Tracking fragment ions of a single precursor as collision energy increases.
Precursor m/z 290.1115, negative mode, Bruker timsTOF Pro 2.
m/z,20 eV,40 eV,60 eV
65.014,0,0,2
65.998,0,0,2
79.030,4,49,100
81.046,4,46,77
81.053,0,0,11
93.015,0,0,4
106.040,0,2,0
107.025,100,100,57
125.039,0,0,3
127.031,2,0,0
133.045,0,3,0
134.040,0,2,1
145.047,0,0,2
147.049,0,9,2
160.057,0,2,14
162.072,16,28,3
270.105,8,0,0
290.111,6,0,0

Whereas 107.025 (C5H3N2O-) is the most intense fragment under gentle conditions, 79.030 (C4H3N2-) prevails under harsh ones.
1. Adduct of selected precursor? [M-H]-
2. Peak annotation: 162.072 C10H9FN-; 160.057 C10H7FN-; 107.025 C5H3N2O-; 81.046 C4H5N2-; 79.030 C4H3N2-
3. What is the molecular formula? C15H15F2N3O
4. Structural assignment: C(=O)(Cc1ccn[nH]1)NCC1(c2ccc(F)cc2F)CC1
